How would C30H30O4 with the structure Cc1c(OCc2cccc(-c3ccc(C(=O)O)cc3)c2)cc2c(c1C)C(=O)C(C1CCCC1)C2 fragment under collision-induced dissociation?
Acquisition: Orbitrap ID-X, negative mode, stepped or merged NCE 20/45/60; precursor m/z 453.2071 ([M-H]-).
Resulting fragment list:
243.138:999[C16H19O2-] 453.206:991[C30H29O4-] 213.091:199[C14H13O2-] 242.130:164[C16H18O2-] 199.075:154[C13H11O2-]
